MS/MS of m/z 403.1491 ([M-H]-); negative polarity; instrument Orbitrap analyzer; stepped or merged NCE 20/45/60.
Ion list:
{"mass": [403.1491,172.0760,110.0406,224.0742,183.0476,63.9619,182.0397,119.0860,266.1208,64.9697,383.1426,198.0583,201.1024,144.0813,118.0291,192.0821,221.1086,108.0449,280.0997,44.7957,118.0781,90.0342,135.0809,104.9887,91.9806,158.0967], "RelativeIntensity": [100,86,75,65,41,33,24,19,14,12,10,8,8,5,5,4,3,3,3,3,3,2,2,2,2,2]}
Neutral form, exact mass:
404.1570
Possible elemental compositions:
C18H29ClF4OS (0.0 ppm), C19H27F2O5P (-0.1 ppm), C21H25FN2O3S (-1.5 ppm), C14H28ClF2N4O3P (+2.0 ppm); 69 CHNOPSFCl formulas within 5 ppm
State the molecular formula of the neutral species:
C21H25FN2O3S
Key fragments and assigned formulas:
224.0742 C11H14NO2S-; 172.0760 C11H10NO-; 110.0406 C6H5FN-
Detected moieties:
amide; sulfonamide; benzene ring; piperidine; aryl fluoride
Which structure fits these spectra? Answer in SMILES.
Cc1cc(C)c(S(=O)(=O)N2CCCC(C(=O)Nc3ccccc3F)C2)c(C)c1
